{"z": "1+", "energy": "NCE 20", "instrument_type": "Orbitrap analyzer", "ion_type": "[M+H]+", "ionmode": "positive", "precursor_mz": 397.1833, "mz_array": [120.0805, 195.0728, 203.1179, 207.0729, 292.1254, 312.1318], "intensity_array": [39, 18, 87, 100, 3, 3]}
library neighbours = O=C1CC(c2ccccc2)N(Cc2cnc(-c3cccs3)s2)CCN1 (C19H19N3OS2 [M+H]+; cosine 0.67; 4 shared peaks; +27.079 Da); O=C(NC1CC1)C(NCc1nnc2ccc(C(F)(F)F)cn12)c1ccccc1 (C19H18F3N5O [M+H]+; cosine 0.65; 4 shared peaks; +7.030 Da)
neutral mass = 396.1762
candidate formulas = C22H22F2N4O (-0.4 ppm), C16H27ClF6N2 (-1.7 ppm), C12H28F4N6S2 (+1.8 ppm), C9H27ClF2N10OS (+3.4 ppm), C11H25ClF4N8O (-4.0 ppm); 51 CHNOPSFCl formulas within 5 ppm
formula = C22H22F2N4O
fragments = 312.1318 C18H16F2N3+, 207.0729 C11H9F2N2+, 203.1179 C12H15N2O+, 195.0728 C10H9F2N2+, 120.0805 C8H10N+
rdbe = 13
smiles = Cn1cc(CNc2cccc(CN3CCCC3=O)c2)c(-c2cc(F)ccc2F)n1
name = 1-{[3-({[3-(2,5-difluorophenyl)-1-methyl-1H-pyrazol-4-yl]methyl}amino)phenyl]methyl}pyrrolidin-2-one
